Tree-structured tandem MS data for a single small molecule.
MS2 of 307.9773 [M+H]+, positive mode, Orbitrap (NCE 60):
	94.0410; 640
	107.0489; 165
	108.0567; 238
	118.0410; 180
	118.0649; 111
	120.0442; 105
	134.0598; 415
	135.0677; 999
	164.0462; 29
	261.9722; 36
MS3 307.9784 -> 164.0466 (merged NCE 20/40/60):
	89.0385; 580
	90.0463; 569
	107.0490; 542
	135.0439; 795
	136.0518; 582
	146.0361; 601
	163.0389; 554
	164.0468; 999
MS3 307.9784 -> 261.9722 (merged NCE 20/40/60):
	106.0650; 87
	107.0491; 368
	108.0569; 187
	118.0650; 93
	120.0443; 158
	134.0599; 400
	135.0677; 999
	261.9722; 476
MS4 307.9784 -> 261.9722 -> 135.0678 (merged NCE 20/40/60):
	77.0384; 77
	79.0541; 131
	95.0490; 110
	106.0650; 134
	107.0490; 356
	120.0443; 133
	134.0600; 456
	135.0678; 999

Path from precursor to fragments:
C9H11INO3+ -(H3IN)-> C9H8O3+
C9H11INO3+ -(CH2O2)-> C8H9INO+ -(I)-> C8H9NO+
- What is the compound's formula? C9H10INO3
- SMILES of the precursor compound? NC(Cc1ccc(O)c(I)c1)C(=O)O
- Substance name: 3-Iodo-L-tyrosine
